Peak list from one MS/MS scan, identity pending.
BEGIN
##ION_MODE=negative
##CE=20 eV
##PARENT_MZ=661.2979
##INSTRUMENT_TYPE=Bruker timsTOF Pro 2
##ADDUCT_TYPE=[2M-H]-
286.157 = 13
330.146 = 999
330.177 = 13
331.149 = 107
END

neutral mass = 331.1532
precursor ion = C34H41N6O8-
fragments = 330.146 C17H20N3O4-
formula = C17H21N3O4
rdbe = 9
groups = carboxylic acid, amide, piperidine, furan, pyrazole
smiles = Cc1oc(C)c(C(=O)N2CCC(n3cc(C(=O)O)cn3)CC2)c1C
